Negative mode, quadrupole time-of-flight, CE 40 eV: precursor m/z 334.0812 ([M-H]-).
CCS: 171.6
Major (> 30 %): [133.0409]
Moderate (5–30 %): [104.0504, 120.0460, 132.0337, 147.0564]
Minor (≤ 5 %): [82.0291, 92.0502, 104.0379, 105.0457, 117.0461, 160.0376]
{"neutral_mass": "335.0882", "precursor_ion": "C16H11F3N3O2-", "fragments": "147.0564 C8H7N2O-; 133.0409 C7H5N2O-; 104.0504 C7H6N-", "formula": "C16H12F3N3O2", "rdbe": "11", "groups": "amide; nitrile; benzene ring; pyridine; trifluoromethyl", "smiles": "Cc1ccn(CC(=O)Nc2ccccc2C(F)(F)F)c(=O)c1C#N"}
